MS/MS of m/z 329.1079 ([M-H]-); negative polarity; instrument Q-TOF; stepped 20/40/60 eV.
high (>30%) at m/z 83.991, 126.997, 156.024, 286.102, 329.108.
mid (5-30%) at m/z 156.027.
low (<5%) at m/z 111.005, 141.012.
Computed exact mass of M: 330.1150
Give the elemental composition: C16H18N4O2S
From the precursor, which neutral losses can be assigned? CHNO (isocyanic acid) to 286.102
Functional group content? amide, urea, benzene ring, thiazole
Putative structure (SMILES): c12ccccc1C(NC(=O)NCc1nc(C(N)=O)cs1)CCC2
